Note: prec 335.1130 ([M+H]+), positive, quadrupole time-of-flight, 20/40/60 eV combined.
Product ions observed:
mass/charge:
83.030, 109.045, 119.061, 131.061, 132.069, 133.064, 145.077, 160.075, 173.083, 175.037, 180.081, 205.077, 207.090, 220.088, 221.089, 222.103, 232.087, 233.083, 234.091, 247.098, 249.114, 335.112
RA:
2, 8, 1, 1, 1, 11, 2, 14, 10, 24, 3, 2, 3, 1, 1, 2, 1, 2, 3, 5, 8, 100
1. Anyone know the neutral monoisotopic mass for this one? 334.1041
2. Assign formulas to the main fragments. 180.081 C13H10N+; 175.037 C8H6F3O+
3. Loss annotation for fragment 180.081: C3H4F3N3O
4. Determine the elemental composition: C16H13F3N4O
5. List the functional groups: aniline nitrogen, benzene ring, trifluoromethyl
6. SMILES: FC(F)(F)Oc1cccc(CNc2cccc(-c3nnc[nH]3)c2)c1
7. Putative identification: 3-(4H-1,2,4-triazol-3-yl)-N-{[3-(trifluoromethoxy)phenyl]methyl}aniline
